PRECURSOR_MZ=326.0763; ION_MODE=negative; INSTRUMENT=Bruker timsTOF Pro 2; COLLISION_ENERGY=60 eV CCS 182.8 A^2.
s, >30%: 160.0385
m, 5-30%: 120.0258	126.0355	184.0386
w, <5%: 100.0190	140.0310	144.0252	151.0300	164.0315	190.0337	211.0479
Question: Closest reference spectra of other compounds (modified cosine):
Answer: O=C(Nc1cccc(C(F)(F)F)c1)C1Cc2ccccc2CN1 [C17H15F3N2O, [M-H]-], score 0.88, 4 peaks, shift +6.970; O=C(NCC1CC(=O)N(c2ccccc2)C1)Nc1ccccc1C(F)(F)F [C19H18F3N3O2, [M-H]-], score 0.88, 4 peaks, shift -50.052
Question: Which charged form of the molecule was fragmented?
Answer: [M-H]-
Question: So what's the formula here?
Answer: C14H12F3N3O3
Question: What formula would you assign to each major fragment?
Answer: 211.0479 C10H6F3N2-, 126.0355 C9H4N-
Question: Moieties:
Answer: carboxylic acid, amide, benzene ring, pyrazole, trifluoromethyl
Question: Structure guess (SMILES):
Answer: C(=O)(O)C(C)NC(=O)c1ccn(-c2cccc(C(F)(F)F)c2)n1
